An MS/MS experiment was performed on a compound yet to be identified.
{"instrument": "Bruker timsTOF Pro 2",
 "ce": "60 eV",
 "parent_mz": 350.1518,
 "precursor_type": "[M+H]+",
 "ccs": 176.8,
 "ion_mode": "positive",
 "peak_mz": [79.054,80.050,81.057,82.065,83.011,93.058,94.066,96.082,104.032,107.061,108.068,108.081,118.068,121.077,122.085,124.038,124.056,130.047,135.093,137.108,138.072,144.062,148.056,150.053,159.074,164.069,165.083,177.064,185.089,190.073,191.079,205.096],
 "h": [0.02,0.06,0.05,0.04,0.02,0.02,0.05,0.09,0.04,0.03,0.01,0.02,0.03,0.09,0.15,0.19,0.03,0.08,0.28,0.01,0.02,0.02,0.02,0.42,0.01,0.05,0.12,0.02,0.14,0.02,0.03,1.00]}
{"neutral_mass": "349.1436", "precursor_ion": "C15H23F3N3OS+", "fragments": "205.096 C9H12F3N2+, 185.089 C9H11F2N2+, 165.083 C9H10FN2+", "formula": "C15H22F3N3OS", "rdbe": "5", "smiles": "c1(C(C)C(=O)N2CCCSCC2)c(C)nn(CC(F)(F)F)c1C", "name": "2-[3,5-dimethyl-1-(2,2,2-trifluoroethyl)-1H-pyrazol-4-yl]-1-(1,4-thiazepan-4-yl)propan-1-one"}
